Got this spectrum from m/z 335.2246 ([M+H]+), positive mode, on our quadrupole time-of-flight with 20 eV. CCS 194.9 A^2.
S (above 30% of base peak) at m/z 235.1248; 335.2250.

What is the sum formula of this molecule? C18H27FN4O. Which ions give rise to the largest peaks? 235.1248 C13H16FN2O+. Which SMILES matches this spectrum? CCN1CCN(c2ccc(C(=O)N3CCC(CN)C3)cc2F)CC1.
